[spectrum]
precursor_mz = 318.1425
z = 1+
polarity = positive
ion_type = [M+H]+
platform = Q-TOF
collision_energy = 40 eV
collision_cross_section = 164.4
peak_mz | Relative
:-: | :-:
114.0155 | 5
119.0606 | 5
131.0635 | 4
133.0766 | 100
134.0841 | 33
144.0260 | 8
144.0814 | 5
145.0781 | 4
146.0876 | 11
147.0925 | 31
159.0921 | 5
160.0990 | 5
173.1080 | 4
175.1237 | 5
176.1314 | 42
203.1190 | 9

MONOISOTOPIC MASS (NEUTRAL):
317.1340
What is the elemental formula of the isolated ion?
C17H18F2N3O+
Major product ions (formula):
176.1314 C11H16N2+; 134.0841 C8H10N2+; 133.0766 C8H9N2+
Note: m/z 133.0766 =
C8H9N2+
Which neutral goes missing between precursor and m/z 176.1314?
C6H2F2NO
Which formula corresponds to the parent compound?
C17H17F2N3O
What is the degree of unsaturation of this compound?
10
Key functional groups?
amide; aniline nitrogen; benzene ring; pyridine; aryl fluoride
Annotation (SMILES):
CC1CN(C)c2ccccc2N(C(=O)c2ncc(F)cc2F)C1
